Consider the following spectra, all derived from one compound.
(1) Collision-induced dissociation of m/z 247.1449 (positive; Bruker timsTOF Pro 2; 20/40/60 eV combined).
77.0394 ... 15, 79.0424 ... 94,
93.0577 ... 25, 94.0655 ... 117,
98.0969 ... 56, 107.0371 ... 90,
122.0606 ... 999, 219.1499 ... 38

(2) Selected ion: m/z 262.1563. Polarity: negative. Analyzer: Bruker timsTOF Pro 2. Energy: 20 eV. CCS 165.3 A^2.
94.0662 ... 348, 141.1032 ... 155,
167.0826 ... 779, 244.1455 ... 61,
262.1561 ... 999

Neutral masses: 263.1642 from 247.1449 as [M+H-NH3]+; 263.1636 from 262.1563 as [M-H]-.
- Assigned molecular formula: C14H21N3O2
- Which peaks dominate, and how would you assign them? from the [M-H]- precursor, 244.1455 C14H18N3O-, 167.0826 C8H11N2O2-, 141.1032 C7H13N2O-, 94.0662 C6H8N-
- Connectivity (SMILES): CCc1[nH]ccc1C(=O)NC1(C(N)=O)CCCCC1
